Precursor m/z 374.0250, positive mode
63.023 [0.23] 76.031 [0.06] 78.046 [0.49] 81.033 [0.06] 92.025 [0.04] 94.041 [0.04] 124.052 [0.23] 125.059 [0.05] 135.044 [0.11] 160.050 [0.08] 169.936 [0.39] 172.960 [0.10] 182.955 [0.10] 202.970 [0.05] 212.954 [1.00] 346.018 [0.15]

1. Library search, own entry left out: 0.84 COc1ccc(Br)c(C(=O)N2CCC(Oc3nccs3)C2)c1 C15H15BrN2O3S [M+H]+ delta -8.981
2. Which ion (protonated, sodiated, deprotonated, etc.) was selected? [M+H]+
3. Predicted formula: C15H12BrN5O2
4. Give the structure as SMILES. COc1ccc(Br)c(C(=O)Nc2cccc(-c3nn[nH]n3)c2)c1
5. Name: 2-bromo-5-methoxy-N-[3-(1H-1,2,3,4-tetrazol-5-yl)phenyl]benzamide
6. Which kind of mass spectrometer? Orbitrap ID-X, MSn scans merged into one pseudo-MS2
7. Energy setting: stepped or merged NCE 20/30/40/60
